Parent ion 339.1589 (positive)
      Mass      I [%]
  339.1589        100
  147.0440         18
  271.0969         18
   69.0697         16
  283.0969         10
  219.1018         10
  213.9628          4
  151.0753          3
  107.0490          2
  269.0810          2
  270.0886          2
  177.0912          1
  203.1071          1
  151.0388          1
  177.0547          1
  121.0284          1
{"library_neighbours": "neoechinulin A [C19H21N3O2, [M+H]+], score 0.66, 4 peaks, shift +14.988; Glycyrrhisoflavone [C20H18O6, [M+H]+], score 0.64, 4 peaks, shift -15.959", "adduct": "[M+H]+", "neutral_mass": "338.1518", "candidate_formulas": "C9H23ClN10S (0.0 ppm), C21H22O4 (-0.5 ppm), C12H24FN4O4P (-0.9 ppm), C13H26N2O6S (+1.4 ppm), C13H24ClFN4O3 (-1.4 ppm); 28 CHNOPSFCl formulas within 5 ppm", "formula": "C21H22O4", "precursor_ion": "C21H23O4+", "fragments": "271.0969 C16H15O4+, 147.0440 C9H7O2+, 69.0697 C5H9+", "neutral_losses": "C5H8 (isoprene (C5H8)) to 271.0969", "class": "Phenylpropanoids and polyketides > Flavonoids > Flavans", "np_class": "Shikimates and Phenylpropanoids / Flavonoids / Flavanones", "groups": "ketone; phenol; methoxy; benzene ring; prenyl", "smiles": "COc1cc2c(cc1CC=C(C)C)C(=O)CC(c1ccc(O)cc1)O2", "name": "Bavachinin", "main_genus": "Cullen", "instrument": "Orbitrap ID-X", "collision_energy": "NCE 20"}
